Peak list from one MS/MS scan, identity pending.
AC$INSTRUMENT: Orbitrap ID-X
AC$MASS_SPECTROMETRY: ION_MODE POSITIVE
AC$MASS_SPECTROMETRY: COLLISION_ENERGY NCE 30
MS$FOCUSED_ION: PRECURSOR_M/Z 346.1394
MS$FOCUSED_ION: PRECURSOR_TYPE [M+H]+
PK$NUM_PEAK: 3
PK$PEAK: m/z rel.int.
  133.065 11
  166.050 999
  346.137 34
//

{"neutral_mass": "345.1325", "fragments": "166.050 C8H8NO3+", "formula": "C17H19N3O5", "groups": "amide, methoxy, pyridine, piperazine, furan", "smiles": "COc1cc(=O)n(C)cc1C(=O)N1CCN(C(=O)c2ccco2)CC1"}
